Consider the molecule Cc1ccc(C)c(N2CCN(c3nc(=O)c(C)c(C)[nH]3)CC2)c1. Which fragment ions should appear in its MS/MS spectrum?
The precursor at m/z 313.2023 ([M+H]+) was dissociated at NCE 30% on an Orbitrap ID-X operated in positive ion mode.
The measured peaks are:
148.112; 7 <C10H14N+> / 166.097; 100 <C8H12N3O+> / 174.128; 4 <C12H16N+> / 192.113; 8 <C10H14N3O+> / 313.202; 23 <C18H25N4O+>.
